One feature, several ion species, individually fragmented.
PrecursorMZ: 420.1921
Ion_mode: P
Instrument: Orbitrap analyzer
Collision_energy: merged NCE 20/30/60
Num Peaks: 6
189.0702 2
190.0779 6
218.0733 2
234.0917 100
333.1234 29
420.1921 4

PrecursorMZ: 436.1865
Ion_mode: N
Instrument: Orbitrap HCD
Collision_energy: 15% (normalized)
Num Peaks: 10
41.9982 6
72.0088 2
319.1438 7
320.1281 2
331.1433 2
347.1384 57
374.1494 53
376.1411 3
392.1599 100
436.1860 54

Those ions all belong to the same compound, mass 437.1954 from 420.1921 as [M+H-H2O]+; 437.1938 from 436.1865 as [M-H]-.
Formula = C24H27N3O5
Fragments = from the [M+H-H2O]+ precursor, 333.1234 C20H17N2O3+, 234.0917 C16H12NO+, 190.0779 C15H10+
Class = Benzene and substituted derivatives / Benzoic acids and derivatives
Smiles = c1cc(C#Cc2ccc(CN3CCOCC3)cc2)ccc1C(=O)NC(C(=O)NO)C(C)O
